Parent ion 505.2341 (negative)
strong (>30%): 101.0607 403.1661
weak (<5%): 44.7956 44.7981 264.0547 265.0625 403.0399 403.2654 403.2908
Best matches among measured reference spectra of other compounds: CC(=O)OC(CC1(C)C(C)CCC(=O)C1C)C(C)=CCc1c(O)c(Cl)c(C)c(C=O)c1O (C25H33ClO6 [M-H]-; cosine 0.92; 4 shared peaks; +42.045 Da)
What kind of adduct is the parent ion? [M-H]-
Anyone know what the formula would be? C28H39ClO6
Which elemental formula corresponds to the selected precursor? C28H38ClO6-
Assign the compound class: Organic oxygen compounds > Organooxygen compounds > Carbonyl compounds
2D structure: C(C(OC(=O)CC(C)C)C(C)=CCc1c(O)c(Cl)c(C)c(C=O)c1O)C1(C)C(C)CCC(=O)C1C
Chemical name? Cylindrol A4
Taxa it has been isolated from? Thelonectria lucida
Which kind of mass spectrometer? Orbitrap ID-X
Energy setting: NCE 30%
